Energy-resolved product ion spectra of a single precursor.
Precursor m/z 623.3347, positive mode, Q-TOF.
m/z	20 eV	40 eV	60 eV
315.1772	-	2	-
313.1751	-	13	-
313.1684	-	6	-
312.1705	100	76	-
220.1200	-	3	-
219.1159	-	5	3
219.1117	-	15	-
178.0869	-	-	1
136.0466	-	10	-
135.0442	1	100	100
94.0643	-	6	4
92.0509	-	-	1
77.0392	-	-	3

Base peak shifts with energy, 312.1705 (C18H22N3O2+) first, then 135.0442 (C8H7O2+) at the top of the ramp.
Question: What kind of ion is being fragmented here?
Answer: [2M+H]+
Question: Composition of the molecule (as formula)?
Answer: C18H21N3O2
Question: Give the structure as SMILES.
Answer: COc1ccccc1C(=O)N1CCN(Cc2cccnc2)CC1
